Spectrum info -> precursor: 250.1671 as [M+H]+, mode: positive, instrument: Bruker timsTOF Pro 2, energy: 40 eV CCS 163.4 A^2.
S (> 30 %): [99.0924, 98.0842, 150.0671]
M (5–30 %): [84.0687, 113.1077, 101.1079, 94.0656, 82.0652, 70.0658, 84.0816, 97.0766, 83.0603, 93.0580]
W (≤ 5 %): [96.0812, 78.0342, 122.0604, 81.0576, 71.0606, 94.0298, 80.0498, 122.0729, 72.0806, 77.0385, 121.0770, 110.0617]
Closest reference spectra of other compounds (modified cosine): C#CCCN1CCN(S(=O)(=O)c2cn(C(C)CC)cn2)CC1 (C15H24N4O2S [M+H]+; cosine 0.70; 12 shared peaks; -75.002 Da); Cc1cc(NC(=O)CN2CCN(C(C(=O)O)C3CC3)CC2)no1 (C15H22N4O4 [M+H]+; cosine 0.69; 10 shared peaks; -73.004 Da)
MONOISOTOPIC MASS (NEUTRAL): 249.1590
State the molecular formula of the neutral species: C12H19N5O
Assigned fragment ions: 150.0671 C7H8N3O+, 113.1077 C6H13N2+, 99.0924 C5H11N2+, 98.0842 C5H10N2+, 84.0687 C4H8N2+
Structural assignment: N1CCN(C(=O)Cn2cc(C3CC3)nn2)CC1C
